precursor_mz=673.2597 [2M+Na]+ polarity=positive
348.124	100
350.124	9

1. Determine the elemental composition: C16H23NO4S
2. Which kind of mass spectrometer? Bruker timsTOF Pro 2
3. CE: 60 eV
4. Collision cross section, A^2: 245.6
